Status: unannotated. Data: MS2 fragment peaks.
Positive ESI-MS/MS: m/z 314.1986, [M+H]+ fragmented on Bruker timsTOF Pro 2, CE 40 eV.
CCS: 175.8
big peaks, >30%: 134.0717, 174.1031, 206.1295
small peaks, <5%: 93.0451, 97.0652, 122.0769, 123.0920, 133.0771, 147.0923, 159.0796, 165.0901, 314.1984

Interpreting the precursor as [M+H]+ gives M = 314.1986 - 1.0073, i.e. 313.1913 Da.
The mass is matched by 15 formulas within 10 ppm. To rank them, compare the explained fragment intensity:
C17H23N5O +3.4 ppm, 97%
C15H28N3O2P -1.9 ppm, 74%
C14H24FN5O2 -0.3 ppm, 73%
C14H27N5OS -7.4 ppm, 73%
C9H25ClFN9 +2.5 ppm, 47%
Note: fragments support C17H23N5O best. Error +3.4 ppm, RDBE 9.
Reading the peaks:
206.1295 C11H16N3O+, loss of C6H8N2
174.1031 C10H12N3+, loss of C7H12N2O
165.0901 C8H11N3O+, loss of C9H13N2
147.0923 C9H11N2+, loss of C8H13N3O
134.0717 C7H8N3+, loss of C10H16N2O
97.0652 C6H9O+, loss of C11H15N5
Fragmentation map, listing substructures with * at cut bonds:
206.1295 *CC1CC(OC)CN1c1cc(C)ncn1
174.1031 *CC1CC(*)CN1c1cc(C)ncn1
165.0901 *C(CN(*)c1cc(C)ncn1)OC
147.0923 *CC(*)CNc1ccnc(C)c1
Result: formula C17H23N5O, SMILES COC1CC(CNc2ccnc(C)c2)N(c2cc(C)ncn2)C1
